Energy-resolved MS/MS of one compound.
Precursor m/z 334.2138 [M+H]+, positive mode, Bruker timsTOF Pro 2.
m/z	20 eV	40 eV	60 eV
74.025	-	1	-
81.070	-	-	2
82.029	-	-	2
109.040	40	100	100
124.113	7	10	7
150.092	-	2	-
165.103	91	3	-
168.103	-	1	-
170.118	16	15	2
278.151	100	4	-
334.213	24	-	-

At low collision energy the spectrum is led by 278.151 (C14H20N3O3+); at high energy, 109.040 (C5H5N2O+) takes over.
{"fragments": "278.151 C14H20N3O3+; 170.118 C9H16NO2+; 165.103 C9H13N2O+; 109.040 C5H5N2O+", "formula": "C18H27N3O3", "smiles": "Cc1c(C(=O)N2C(C(=O)O)CC3CCCCC32)cnn1C(C)(C)C"}
